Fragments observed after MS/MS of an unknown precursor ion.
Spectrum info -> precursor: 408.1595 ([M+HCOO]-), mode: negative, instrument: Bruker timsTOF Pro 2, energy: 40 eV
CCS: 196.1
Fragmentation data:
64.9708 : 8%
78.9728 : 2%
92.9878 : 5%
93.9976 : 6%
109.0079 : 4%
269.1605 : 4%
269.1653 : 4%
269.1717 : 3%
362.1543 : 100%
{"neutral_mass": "363.1617", "formula": "C18H25N3O3S", "rdbe": "8", "groups": "amide; sulfonamide; benzene ring; piperidine", "smiles": "CNS(=O)(=O)N1CCC(C(=O)N2CC3CCC2c2ccccc23)CC1"}
